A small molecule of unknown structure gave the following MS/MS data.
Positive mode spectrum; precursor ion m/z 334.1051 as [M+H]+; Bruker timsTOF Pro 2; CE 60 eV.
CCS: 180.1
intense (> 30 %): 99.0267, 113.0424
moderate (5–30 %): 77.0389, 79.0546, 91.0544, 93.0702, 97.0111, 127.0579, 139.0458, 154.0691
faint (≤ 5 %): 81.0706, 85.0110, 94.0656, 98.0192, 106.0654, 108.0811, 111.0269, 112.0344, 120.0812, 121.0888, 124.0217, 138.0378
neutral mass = 333.0970
precursor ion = C16H20N3OS2+
formula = C16H19N3OS2
rdbe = 9
groups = thiophene, thiazole, pyrimidine
smiles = c1(C(C)(C)C)csc(Cn2cnc3sc(CC)cc3c2=O)n1
